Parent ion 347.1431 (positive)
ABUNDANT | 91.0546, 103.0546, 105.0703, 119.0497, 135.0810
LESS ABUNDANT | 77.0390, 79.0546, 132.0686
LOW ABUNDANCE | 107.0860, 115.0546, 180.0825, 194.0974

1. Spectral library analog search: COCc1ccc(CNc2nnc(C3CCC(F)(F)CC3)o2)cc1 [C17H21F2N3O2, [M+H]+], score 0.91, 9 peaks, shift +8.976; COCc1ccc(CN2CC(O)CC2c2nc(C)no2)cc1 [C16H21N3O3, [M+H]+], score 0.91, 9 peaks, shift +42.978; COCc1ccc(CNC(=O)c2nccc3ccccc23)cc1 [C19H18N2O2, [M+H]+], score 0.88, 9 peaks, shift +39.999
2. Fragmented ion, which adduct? [M+H]+
3. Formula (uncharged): C18H22N2O3S
4. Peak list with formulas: 119.0497 C8H7O+, 105.0703 C8H9+, 91.0546 C7H7+
5. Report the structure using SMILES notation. C1CCN(c2cccc(NCc3ccc(COC)cc3)c2)S1(=O)=O
6. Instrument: Bruker timsTOF Pro 2
7. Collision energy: 60 eV
8. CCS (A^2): 178.6
